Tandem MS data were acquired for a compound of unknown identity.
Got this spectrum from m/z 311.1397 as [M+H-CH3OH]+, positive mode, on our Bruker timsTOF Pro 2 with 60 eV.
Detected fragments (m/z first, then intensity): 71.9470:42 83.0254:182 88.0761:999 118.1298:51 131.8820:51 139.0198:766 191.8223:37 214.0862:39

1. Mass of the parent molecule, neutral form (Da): 342.1580
2. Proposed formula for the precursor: C18H19N2O3+
3. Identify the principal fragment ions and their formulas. 88.0761 C4H10NO+; 83.0254 C3H3N2O+
4. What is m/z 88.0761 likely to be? C4H10NO+
5. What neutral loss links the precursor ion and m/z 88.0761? C14H9NO2
6. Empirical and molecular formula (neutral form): C19H22N2O4
7. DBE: 10
8. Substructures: amide; alcohol; methoxy; benzene ring; pyrrolidine
9. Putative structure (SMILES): OC1CC(c2cccc(OC)c2)N(C(=O)c2coc(C3CCC3)n2)C1
